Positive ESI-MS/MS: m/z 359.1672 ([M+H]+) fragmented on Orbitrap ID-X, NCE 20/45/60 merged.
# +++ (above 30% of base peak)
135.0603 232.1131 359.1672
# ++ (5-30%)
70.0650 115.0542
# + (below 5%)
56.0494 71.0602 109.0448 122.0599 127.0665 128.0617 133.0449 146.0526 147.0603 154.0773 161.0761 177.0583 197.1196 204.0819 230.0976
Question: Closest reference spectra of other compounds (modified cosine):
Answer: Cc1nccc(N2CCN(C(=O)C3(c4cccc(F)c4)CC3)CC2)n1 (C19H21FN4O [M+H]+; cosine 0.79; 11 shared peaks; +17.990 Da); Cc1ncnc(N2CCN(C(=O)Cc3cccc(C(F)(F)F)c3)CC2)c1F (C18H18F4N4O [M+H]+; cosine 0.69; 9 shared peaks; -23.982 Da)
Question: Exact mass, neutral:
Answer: 358.1605
Question: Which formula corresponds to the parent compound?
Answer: C19H20F2N4O
Question: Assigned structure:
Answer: Cc1ncnc(N2CCN(C(=O)C3(c4ccc(F)cc4)CC3)CC2)c1F
